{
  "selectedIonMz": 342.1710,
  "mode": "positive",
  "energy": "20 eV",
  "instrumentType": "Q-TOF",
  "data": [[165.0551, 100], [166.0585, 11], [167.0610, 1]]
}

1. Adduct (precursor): [M+H]+
2. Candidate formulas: C13H23N7O2S (+1.0 ppm), C10H24FN7O3S (-2.4 ppm), C20H23NO4 (+3.0 ppm); 40 CHNOPSFCl formulas within 10 ppm
3. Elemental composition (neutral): C20H23NO4
4. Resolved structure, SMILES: COc1cc(CNCC2CCOC2c2ccccc2)cc2c1OCO2
